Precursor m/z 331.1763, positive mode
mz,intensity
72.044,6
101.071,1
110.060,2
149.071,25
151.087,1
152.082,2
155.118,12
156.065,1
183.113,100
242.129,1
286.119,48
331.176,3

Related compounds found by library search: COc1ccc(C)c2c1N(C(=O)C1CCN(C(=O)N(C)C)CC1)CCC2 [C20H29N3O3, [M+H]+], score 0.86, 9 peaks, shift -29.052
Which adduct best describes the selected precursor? [M+H]+
Exact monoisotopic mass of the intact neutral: 330.1692
Possible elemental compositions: C17H22N4O3 (-0.5 ppm), C10H22N10OS (-2.6 ppm), C14H23FN4O4 (-4.0 ppm); 21 CHNOPSFCl formulas within 5 ppm
Neutral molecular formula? C17H22N4O3
Precursor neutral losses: C2H7N (dimethylamine or ethylamine) to 286.119
Which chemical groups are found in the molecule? amide, urea, benzene ring, piperidine
Give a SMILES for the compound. CN(C)C(=O)N1CCC(C(=O)N(C)c2nc3ccccc3o2)CC1
Instrument: Orbitrap ID-X
Collision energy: 20% (normalized)
